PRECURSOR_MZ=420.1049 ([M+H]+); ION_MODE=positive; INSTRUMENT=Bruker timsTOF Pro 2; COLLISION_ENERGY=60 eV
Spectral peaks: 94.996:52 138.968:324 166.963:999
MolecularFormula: C19H21N3O4S2
Connectivity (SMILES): CN(C(=O)c1cc2sccc2s1)C1CCN(C(=O)CCN2C(=O)CCC2=O)C1
